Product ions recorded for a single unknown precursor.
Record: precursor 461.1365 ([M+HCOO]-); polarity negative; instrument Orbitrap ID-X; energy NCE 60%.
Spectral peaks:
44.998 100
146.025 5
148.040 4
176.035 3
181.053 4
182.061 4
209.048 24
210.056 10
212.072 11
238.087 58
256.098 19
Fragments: 256.098 C15H14NO3-, 238.087 C15H12NO2-, 212.072 C13H10NO2-, 210.056 C13H8NO2-, 209.048 C13H7NO2-, 182.061 C12H8NO-, 146.025 C8H4NO2-, 44.998 CHO2-
Formula: C24H20N2O5
Smiles: CCN1C(=O)c2ccccc2Oc2ccc(C(=O)NCc3ccc4c(c3)OCO4)cc21
Name: N-(1,3-BENZODIOXOL-5-YLMETHYL)-10-ETHYL-11-OXO-10,11-DIHYDRODIBENZO[B,F][1,4]OXAZEPINE-8-CARBOXAMIDE
